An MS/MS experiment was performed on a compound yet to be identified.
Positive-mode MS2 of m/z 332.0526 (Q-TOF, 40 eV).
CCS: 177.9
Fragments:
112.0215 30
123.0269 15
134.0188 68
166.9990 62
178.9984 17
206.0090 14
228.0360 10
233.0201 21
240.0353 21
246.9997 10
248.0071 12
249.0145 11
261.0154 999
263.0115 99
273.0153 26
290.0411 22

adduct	[M+H]+
formula	C15H13N3O2S2
smiles	CC(=O)N1CCc2sc(-c3csc(-c4cocn4)n3)cc2C1
